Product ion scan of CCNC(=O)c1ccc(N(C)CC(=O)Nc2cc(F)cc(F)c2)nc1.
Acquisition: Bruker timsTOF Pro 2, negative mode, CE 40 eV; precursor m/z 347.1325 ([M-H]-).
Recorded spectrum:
strong (>30%): 128.032 [C6H4F2N-] 149.073
medium (5-30%): 147.058 203.069
Collision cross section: 197.4
